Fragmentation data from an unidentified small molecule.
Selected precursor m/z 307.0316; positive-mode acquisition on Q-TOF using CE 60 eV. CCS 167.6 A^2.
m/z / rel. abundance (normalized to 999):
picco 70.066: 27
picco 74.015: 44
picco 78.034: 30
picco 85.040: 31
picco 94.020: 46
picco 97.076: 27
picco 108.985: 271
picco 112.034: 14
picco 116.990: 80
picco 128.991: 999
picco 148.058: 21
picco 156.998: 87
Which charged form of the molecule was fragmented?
[M+H]+
Provide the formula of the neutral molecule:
C11H12ClFN2O3S
What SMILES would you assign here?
C1(NS(=O)(=O)c2cc(Cl)ccc2F)CCC(=O)NC1
